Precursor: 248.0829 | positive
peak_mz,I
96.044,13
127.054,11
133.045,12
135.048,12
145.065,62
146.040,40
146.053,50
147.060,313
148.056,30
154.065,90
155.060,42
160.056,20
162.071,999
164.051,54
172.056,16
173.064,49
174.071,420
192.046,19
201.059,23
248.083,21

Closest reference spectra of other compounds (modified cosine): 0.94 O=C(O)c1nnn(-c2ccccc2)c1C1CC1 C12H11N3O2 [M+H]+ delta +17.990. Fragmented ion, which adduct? [M+H]+. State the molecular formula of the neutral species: C12H10FN3O2. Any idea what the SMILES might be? c1(F)cccc(-n2nnc(C(=O)O)c2C2CC2)c1. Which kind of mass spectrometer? Orbitrap ID-X. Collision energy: NCE 30.
